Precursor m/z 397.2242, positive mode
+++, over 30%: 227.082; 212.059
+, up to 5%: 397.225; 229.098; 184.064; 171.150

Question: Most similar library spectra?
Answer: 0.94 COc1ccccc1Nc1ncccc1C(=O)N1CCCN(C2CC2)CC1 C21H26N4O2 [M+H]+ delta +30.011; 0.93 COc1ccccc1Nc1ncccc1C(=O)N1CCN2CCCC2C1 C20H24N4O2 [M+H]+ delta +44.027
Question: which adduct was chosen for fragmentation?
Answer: [M+H]+
Question: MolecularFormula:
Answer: C22H28N4O3
Question: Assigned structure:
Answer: COc1ccccc1Nc1ncccc1C(=O)N1CCN(C2CCOCC2)CC1
Question: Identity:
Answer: N-(2-methoxyphenyl)-3-[4-(oxan-4-yl)piperazine-1-carbonyl]pyridin-2-amine
Question: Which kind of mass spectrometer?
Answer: Bruker timsTOF Pro 2
Question: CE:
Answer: 40 eV
Question: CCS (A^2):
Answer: 204.9
